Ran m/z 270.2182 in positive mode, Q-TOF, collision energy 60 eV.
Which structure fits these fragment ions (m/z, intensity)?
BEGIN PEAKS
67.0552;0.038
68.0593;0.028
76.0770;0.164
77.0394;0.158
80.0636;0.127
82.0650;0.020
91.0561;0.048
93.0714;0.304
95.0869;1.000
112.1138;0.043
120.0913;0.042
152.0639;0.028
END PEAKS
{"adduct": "[M+H]+", "formula": "C14H27N3O2", "smiles": "CN(CCO)C1(CNC(=O)NC2CC2)CCCCC1"}
